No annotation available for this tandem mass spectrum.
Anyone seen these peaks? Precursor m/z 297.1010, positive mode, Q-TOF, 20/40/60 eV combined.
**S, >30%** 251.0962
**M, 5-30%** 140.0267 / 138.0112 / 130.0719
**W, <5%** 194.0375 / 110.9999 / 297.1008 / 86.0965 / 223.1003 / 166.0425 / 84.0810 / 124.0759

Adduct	[M+H]+
Formula	C14H17ClN2O3
Smiles	CC(C(=O)O)N(C)C1CCN(c2ccccc2Cl)C1=O
Name	2-{[1-(2-chlorophenyl)-2-oxopyrrolidin-3-yl](methyl)amino}propanoic acid
